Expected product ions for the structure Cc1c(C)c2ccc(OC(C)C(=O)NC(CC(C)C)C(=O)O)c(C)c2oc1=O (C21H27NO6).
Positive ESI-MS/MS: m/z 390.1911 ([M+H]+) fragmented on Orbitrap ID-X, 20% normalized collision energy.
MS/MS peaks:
86.0963 81 C5H12N+
112.1120 28 C7H14N+
131.0576 2 C5H9NO3+
132.1019 10 C6H14NO2+
158.1176 8 C8H16NO2+
205.0861 14 C12H13O3+
231.1017 100 C14H15O3+
259.0963 4 C15H15O4+
316.1911 2 C19H26NO3+
344.1857 58 C20H26NO4+
390.1916 31 C21H28NO6+
